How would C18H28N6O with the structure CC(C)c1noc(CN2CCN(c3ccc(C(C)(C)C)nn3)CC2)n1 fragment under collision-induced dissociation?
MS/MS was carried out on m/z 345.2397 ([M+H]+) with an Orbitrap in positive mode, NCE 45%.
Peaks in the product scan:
80.0494;40 C5H6N+
82.0650;237 C5H8N+
152.1181;254 C8H14N3+
163.1103;26 C9H13N3+
176.1183;63 C10H14N3+
178.1338;999 C10H16N3+
204.1496;221 C12H18N3+
233.1762;327 C13H21N4+
345.2395;28 C18H29N6O+
